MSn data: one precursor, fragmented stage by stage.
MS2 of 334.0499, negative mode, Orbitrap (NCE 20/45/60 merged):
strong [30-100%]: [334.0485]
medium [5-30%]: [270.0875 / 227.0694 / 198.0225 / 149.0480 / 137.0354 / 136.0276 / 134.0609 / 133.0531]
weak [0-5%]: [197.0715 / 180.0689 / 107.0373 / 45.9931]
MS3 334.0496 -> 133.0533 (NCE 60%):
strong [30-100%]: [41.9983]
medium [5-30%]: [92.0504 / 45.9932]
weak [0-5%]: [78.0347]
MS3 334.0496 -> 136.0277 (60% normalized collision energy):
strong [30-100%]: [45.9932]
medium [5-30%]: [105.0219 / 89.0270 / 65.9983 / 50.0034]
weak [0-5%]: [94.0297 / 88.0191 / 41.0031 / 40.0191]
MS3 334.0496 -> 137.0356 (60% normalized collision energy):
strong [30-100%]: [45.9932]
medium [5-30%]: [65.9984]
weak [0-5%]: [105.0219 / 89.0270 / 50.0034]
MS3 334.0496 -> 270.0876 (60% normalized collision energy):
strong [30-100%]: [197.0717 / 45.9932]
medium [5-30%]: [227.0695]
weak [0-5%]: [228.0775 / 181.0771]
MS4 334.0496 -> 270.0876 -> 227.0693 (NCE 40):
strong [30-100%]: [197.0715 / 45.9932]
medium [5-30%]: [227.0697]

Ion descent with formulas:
C14H12N3O5S- -(C6H5N2O4S)-> C8H7NO-
C14H12N3O5S- -(C8H8NO3S)-> C6H4N2O2-
C14H12N3O5S- -(C8H7NO3S)-> C6H5N2O2-
ADDUCT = [M-H]-
FORMULA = C14H13N3O5S
NAME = sulfanitran
SMILES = CC(=O)Nc1ccc(S(=O)(=O)Nc2ccc([N+](=O)[O-])cc2)cc1
